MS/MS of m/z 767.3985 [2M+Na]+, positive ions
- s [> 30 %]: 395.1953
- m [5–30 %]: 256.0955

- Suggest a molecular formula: C21H28N2O4
- Can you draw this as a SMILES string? CC(c1ccccc1)N1CC(C(=O)NC2CCCCCC2C(=O)O)CC1=O
- Instrument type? Bruker timsTOF Pro 2
- Energy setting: 60 eV
- Collision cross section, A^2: 273.0
